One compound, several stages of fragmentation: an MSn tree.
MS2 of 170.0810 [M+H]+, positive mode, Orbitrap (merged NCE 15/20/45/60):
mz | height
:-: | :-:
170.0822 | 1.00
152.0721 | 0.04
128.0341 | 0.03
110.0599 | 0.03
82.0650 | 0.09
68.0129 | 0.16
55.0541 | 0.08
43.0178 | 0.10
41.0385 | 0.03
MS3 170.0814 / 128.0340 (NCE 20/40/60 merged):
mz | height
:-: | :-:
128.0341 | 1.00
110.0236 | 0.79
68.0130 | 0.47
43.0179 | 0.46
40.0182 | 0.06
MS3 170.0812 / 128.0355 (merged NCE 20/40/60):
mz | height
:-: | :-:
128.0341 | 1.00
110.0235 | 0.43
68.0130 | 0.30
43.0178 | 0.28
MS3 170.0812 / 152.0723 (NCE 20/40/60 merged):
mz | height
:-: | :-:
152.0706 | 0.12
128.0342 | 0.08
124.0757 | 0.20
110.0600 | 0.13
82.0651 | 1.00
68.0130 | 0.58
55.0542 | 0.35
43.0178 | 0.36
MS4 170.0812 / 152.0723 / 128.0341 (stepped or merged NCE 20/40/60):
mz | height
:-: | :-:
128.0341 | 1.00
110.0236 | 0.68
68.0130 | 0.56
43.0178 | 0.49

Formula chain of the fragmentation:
C8H12NO3+, minus C3H6 gives C5H6NO3+
Determine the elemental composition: C8H11NO3. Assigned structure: Cc1oc(C(C)C)nc1C(=O)O.
